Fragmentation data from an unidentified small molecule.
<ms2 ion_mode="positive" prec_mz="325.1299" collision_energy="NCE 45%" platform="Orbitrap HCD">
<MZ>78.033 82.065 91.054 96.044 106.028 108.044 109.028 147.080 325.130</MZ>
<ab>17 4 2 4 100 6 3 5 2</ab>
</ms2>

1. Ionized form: [M+H]+
2. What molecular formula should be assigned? C17H16N4O3
3. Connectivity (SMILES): c1ncccc1C(=O)N1CCC(c2nnc(-c3ccco3)o2)CC1
